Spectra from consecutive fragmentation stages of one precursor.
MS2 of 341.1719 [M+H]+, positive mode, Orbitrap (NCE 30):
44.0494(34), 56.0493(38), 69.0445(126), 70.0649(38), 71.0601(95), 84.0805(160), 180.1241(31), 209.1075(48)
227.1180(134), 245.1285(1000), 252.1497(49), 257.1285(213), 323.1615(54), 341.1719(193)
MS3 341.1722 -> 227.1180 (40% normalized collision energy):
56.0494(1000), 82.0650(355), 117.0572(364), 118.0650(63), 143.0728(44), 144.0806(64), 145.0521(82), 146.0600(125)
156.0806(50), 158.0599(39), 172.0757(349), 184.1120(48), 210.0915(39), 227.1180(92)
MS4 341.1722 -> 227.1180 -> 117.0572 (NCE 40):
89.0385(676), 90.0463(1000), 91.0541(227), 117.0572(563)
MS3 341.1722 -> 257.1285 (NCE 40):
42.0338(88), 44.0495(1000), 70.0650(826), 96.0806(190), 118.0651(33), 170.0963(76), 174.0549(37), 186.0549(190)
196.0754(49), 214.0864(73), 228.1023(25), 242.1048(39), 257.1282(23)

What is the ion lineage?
C17H21N6O2+ -(C3H6N4O)-> C14H15N2O+ -(C6H8NO)-> C8H7N+
C17H21N6O2+ -(C2H4N4)-> C15H17N2O2+
What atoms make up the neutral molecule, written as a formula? C17H20N6O2. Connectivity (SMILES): Cn1nnc(CN2CCC(c3c[nH]c4ccc(C(=O)O)cc34)CC2)n1.
